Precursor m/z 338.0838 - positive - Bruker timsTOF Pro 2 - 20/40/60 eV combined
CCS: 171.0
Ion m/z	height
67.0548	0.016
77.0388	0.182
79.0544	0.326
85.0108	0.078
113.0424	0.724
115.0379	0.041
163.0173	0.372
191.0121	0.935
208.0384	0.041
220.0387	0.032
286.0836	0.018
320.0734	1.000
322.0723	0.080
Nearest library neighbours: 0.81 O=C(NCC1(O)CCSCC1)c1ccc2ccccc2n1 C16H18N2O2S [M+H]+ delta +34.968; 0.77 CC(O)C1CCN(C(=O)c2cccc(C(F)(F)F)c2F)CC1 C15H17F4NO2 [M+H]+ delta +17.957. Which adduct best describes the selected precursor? [M+H]+. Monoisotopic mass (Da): 337.0760. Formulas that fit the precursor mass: C14H15F4NO2S (+1.7 ppm), C12H15N7OS2 (-4.2 ppm), C12H21ClN3O2PS (-4.6 ppm), C7H12F5N7OS (+6.2 ppm), C13H21FNO2PS2 (+8.9 ppm); 90 CHNOPSFCl formulas within 10 ppm. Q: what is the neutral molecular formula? C14H15F4NO2S. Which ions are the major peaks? 320.0734 C14H14F4NOS+; 191.0121 C8H3F4O+; 113.0424 C6H9S+; 79.0544 C6H7+; 77.0388 C6H5+. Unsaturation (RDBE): 6. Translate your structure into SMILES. O=C(NCC1(O)CCSCC1)c1cccc(C(F)(F)F)c1F. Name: 2-fluoro-N-[(4-hydroxythian-4-yl)methyl]-3-(trifluoromethyl)benzamide.
